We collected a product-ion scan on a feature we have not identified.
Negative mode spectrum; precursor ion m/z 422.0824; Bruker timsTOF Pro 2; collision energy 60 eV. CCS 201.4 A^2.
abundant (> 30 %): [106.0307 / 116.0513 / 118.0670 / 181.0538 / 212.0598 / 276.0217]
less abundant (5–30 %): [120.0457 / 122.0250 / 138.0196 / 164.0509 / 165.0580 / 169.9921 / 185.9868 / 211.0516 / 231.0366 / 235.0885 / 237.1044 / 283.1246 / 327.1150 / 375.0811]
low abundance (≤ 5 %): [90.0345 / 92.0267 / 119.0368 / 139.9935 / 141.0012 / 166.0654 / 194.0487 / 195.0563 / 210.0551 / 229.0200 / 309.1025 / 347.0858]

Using [M-H]-, the arithmetic 422.0824 + 1.0073 gives 423.0897 Da for M.
Accurate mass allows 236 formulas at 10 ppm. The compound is C21H17N3O5S (+1.9 ppm, 15 rings plus double bonds).
Major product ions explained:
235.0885 C15H11N2O-, loss of C6H5NO4S
169.9921 C6H4NO3S-, loss of C15H12N2O2
118.0670 C8H8N-, loss of C13H8N2O5S
116.0513 C8H6N-, loss of C13H10N2O5S
106.0307 C6H4NO-, loss of C15H12N2O4S
Candidate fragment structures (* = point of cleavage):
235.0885 *Nc1ccc(C(=O)N2CCc3ccccc32)cc1
169.9921 *[N+](=O)c1cccc(S(*)(=O)=O)c1
118.0670 *N1CCc2ccccc21
116.0513 *N1CCc2ccccc21
Record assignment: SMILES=O=C(c1ccc(NS(=O)(=O)c2cccc([N+](=O)[O-])c2)cc1)N1CCc2ccccc21; formula=C21H17N3O5S
